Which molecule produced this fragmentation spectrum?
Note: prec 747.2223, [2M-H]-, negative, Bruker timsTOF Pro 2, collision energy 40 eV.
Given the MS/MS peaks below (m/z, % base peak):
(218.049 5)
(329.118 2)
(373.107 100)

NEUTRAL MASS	374.1146
FORMULA	C18H19ClN4O3
RDBE	11
SMILES	CC1(C(=O)O)CCN(C(=O)c2nc(C3CC3)n(-c3ccccc3Cl)n2)C1
NAME	1-[1-(2-chlorophenyl)-5-cyclopropyl-1H-1,2,4-triazole-3-carbonyl]-3-methylpyrrolidine-3-carboxylic acid
